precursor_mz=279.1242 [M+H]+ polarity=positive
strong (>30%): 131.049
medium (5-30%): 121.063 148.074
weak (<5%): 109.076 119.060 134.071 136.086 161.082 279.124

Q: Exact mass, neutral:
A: 278.1168
Q: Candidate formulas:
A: C8H16ClFN8 (-0.4 ppm), C16H14N4O (+0.6 ppm), C12H19FO6 (+1.3 ppm); 9 CHNOPSFCl formulas within 5 ppm
Q: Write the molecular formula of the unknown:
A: C16H14N4O
Q: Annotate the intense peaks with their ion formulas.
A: 148.074 C7H8N4+; 131.049 C9H7O+
Q: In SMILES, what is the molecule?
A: Cc1[nH]nc2ncc(NCc3ccc4occc4c3)cc12
Q: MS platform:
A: Orbitrap ID-X
Q: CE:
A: 45% (normalized)
